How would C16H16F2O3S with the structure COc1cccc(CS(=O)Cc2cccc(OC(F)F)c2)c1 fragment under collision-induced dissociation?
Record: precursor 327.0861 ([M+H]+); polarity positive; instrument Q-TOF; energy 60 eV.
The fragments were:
65.039	9
77.039	31
78.047	30
83.029	3
91.054	100
106.042	12
107.049	9
109.045	6
121.065	62
Ion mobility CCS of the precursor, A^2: 170.9
